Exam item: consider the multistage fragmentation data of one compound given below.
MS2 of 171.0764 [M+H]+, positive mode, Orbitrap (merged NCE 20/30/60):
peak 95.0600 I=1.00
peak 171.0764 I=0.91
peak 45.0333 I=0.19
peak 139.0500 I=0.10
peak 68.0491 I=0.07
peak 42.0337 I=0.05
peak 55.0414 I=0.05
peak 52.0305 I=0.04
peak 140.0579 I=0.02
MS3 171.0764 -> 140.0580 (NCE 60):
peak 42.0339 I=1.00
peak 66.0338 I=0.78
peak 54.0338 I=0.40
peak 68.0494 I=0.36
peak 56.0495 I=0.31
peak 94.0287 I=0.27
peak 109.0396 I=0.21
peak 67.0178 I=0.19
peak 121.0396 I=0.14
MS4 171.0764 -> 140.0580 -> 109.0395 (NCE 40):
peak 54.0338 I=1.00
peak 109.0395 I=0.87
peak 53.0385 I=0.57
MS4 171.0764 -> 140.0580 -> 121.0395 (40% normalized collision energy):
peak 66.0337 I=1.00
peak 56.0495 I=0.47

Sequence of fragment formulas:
C7H11N2O3+ -(CH3O)-> C6H8N2O2+ -(CH3O)-> C5H5N2O+
C7H11N2O3+ -(CH3O)-> C6H8N2O2+ -(H3O)-> C6H5N2O+
Which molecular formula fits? C7H10N2O3. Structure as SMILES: COCc1nn(C)cc1C(=O)O.
